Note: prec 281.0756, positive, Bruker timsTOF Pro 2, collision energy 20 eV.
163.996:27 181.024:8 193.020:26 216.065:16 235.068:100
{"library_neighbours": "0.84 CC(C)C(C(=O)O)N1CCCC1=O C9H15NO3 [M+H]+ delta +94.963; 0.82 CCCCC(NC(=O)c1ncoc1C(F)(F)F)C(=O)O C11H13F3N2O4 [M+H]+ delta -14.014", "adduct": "[M+H]+", "neutral_mass": "280.0671", "formula": "C10H11F3N2O4", "groups": "carboxylic acid; amide; trifluoromethyl", "smiles": "CCCC(NC(=O)c1ncoc1C(F)(F)F)C(=O)O"}
